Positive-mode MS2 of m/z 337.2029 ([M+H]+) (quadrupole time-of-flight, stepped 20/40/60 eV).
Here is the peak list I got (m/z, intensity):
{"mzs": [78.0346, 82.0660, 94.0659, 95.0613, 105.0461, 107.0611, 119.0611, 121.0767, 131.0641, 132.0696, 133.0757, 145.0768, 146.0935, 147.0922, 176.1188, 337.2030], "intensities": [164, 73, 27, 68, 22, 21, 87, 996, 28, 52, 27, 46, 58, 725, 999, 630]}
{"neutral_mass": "336.1950", "precursor_ion": "C20H25N4O+", "fragments": "176.1188 C10H14N3+, 147.0922 C9H11N2+, 132.0696 C8H8N2+, 121.0767 C7H9N2+, 119.0611 C7H7N2+, 95.0613 C5H7N2+, 82.0660 C5H8N+, 78.0346 C5H4N+", "formula": "C20H24N4O", "rdbe": "11", "groups": "amide; tertiary amine; aniline nitrogen; benzene ring; pyridine; piperazine", "smiles": "O=C(CN1CCN(c2ccccn2)CC1)N1CCCc2ccccc21", "name": "2-[4-(pyridin-2-yl)piperazin-1-yl]-1-(1,2,3,4-tetrahydroquinolin-1-yl)ethan-1-one"}
